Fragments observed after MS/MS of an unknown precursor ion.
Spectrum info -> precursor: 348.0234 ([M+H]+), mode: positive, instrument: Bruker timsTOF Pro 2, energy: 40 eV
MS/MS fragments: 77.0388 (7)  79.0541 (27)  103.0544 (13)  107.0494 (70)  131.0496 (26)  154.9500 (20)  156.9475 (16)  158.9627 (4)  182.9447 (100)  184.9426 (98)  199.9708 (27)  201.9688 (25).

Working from [M+H]+: M = 348.0234 - 1.0073 = 347.0161 Da.
Allowing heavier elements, C16H14BrNO3 fits at +1.2 ppm (RDBE 10).
Here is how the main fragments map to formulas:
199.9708 C7H7BrNO+, loss of C9H8O2
182.9447 C7H4BrO+, loss of C9H11NO2
154.9500 C6H4Br+, loss of C10H11NO3
131.0496 C9H7O+, loss of C7H8BrNO2
107.0494 C7H7O+, loss of C9H8BrNO2
103.0544 C8H7+, loss of C8H8BrNO3
79.0541 C6H7+, loss of C10H8BrNO3
Matched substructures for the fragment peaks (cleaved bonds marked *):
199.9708 *NC(=O)c1ccccc1Br
182.9447 *C(=O)c1ccccc1Br
154.9500 *c1ccccc1Br
131.0496 *C(=O)CC(*)c1ccccc1
Top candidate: 3-[(2-bromophenyl)formamido]-3-phenylpropanoic acid, C16H14BrNO3, SMILES O=C(O)CC(NC(=O)c1ccccc1Br)c1ccccc1
